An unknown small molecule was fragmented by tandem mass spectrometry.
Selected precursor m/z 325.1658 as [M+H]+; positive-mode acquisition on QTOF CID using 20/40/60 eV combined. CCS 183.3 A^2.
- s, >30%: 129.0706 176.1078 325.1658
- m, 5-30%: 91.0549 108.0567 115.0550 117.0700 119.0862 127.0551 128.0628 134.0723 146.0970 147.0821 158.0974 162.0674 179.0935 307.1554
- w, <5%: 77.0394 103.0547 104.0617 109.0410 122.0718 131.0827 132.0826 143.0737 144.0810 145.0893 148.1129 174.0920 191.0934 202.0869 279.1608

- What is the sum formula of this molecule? C18H20N4O2
- In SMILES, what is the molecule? N1(Cc2cc(-c3cnn(C)c3)no2)CCc2ccccc2C1CO
